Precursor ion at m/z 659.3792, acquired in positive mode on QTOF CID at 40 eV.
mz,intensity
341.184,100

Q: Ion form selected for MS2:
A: [2M+Na]+
Q: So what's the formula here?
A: C18H26N2O3
Q: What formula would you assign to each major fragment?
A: 341.184 C18H26N2NaO3+
